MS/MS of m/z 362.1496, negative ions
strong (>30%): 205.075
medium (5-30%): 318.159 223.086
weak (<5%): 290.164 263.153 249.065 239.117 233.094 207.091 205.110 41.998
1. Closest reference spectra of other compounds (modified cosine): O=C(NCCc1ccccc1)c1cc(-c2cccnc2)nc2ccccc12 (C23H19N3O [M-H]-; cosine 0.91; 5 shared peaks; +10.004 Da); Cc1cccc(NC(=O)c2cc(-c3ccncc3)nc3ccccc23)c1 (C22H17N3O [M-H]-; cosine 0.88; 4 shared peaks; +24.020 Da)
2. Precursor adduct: [M-H]-
3. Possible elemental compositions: C11H27FN3O7P (-0.5 ppm), C12H27ClFN3O6 (-1.0 ppm), C21H21N3O3 (-3.9 ppm), C10H27Cl2N7O3 (+4.5 ppm), C13H23ClFN7O2 (-4.7 ppm); 36 CHNOPSFCl formulas within 5 ppm
4. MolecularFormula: C21H21N3O3
5. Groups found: carboxylic acid, amide, benzene ring, pyridine
6. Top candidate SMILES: CC(C)CC(NC(=O)c1cc(-c2ccccn2)nc2ccccc12)C(=O)O
7. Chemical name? (S)-4-methyl-2-(2-(pyridin-2-yl)quinoline-4-carboxamido)pentanoic acid
8. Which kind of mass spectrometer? Orbitrap ID-X
9. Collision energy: NCE 30
